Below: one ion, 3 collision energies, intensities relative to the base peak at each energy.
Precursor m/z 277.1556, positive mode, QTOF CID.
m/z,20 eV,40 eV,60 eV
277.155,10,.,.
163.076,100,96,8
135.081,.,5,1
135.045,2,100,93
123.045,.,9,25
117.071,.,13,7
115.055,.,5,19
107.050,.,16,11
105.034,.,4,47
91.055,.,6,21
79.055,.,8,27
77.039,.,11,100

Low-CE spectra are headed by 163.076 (C10H11O2+); high-CE spectra are headed by 77.039 (C6H5+).
ADDUCT: [M+H]+
FRAGMENTS: 163.076 C10H11O2+, 135.045 C8H7O2+, 123.045 C7H7O2+, 117.071 C9H9+, 115.055 C9H7+, 107.050 C7H7O+, 105.034 C7H5O+, 91.055 C7H7+
FORMULA: C15H20N2O3
SMILES: O=C1NCCCC1NCc1cccc2c1OCCCO2
NAME: 3-{[(3,4-dihydro-2H-1,5-benzodioxepin-6-yl)methyl]amino}piperidin-2-one
